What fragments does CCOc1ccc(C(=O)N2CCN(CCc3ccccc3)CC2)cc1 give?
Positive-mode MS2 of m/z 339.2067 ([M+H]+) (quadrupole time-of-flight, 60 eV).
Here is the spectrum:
strong (>30%): 93.0335 [C6H5O+] 121.0287 [C7H5O2+]
medium (5-30%): 65.0386 [C5H5+] 149.0605 [C9H9O2+]
CCS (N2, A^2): 190.4
